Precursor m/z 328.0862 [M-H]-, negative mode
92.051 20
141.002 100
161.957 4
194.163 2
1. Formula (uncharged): C14H19NO6S
2. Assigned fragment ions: 141.002 C6H5O2S-, 92.051 C6H6N-
3. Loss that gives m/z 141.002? C8H13NO4
4. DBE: 6
5. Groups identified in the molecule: carboxylic acid; sulfonamide; benzene ring
6. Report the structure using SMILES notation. CC(COC1CCOC1)NS(=O)(=O)c1cccc(C(=O)O)c1
7. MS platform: Bruker timsTOF Pro 2
8. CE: 60 eV
9. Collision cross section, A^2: 191.7
